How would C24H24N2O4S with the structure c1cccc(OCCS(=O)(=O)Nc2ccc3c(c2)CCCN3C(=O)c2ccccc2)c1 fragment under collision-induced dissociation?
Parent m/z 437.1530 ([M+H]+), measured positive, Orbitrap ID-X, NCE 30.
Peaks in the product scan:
252.1255;1.000
105.0331;0.313 (C7H5O+)
251.1178;0.267 (C16H15N2O+)
147.0914;0.074 (C9H11N2+)
437.1542;0.022 (C24H25N2O4S+)
